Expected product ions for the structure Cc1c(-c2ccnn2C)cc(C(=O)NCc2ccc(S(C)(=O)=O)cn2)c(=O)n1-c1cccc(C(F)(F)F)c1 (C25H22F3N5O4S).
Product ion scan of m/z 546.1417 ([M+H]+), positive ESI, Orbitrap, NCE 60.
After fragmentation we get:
m/z 108.0445=19, 118.0651=7, 126.0548=4, 131.0605=9, 133.0761=8, 145.0762=27, 172.0873=4, 173.0712=4, 186.0528=23, 263.0792=8, 272.1003=5, 277.0936=5, 289.0815=4, 292.1059=9, 304.0592=3, 304.1060=7, 332.1007=16, 333.0851=10, 360.0954=44, 378.1061=100
